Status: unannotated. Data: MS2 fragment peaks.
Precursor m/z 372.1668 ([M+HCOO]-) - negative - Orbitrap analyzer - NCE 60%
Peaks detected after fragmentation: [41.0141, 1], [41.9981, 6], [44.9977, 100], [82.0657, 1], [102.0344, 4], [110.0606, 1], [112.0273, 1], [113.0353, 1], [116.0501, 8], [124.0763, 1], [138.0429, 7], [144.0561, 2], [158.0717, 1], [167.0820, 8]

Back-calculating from [M+HCOO]-, 372.1668 - 44.9982 yields a neutral mass of 327.1686 Da.
Of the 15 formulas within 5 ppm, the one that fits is C17H21N5O2 (-2.8 ppm, RDBE 10).
The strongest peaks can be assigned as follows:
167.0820 C8H11N2O2-, loss of C10H11N3O2
41.9981 CNO-, loss of C17H22N4O3; cyanate
Parts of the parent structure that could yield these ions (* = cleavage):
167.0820 *C(=O)N1CCCCC1C(=O)NC
The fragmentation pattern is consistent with CNC(=O)C1CCCCN1C(=O)Cn1cnc(-c2ccccc2)n1, formula C17H21N5O2.
